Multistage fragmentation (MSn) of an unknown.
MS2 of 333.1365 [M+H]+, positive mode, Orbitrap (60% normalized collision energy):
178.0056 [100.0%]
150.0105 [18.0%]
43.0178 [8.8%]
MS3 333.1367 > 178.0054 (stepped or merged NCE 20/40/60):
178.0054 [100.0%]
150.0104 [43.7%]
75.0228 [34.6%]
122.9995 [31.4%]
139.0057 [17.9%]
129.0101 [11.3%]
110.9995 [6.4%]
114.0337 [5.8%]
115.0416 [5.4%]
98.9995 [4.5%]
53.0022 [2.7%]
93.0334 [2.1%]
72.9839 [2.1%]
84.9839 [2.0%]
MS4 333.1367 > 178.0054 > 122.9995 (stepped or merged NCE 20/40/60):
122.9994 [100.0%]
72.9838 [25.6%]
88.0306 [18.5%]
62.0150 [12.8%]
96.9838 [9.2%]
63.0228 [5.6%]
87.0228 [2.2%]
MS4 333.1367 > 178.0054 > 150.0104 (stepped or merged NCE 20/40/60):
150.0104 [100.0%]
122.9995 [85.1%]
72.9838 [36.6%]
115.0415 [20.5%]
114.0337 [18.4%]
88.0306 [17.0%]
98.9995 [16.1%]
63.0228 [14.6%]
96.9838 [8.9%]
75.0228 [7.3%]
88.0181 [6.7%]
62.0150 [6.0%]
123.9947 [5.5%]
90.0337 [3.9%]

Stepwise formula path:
C18H22ClN2O2+ -(C9H17NO)-> C9H5ClNO+ -(C2HNO)-> C7H4Cl+
C18H22ClN2O2+ -(C9H17NO)-> C9H5ClNO+ -(CO)-> C8H5ClN+
Question: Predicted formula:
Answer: C18H21ClN2O2
Question: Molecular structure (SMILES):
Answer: Cc1onc(-c2ccccc2Cl)c1C(=O)N1CC(C)CC(C)C1
